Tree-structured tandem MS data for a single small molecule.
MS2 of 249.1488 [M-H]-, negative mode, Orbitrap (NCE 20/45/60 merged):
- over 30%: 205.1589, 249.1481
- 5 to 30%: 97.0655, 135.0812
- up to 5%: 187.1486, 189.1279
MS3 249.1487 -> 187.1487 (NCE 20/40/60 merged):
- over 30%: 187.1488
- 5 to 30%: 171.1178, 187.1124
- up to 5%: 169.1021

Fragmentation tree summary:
C15H21O3- -(CH2O3)-> C14H19-
Question: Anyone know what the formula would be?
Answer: C15H22O3
Question: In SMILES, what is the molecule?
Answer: C=C(C(=O)O)C1CCC2(C)CCCC(=C)C2C1O
